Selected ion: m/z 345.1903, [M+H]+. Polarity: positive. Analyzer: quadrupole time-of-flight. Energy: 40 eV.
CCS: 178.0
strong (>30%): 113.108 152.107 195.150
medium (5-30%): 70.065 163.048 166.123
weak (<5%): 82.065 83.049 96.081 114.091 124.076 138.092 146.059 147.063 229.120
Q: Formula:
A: C16H23F3N4O
Q: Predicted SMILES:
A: O=C(NC1CCN(Cc2nccn2CC(F)(F)F)CC1)C1CCC1
Q: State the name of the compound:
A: N-(1-{[1-(2,2,2-trifluoroethyl)-1H-imidazol-2-yl]methyl}piperidin-4-yl)cyclobutanecarboxamide
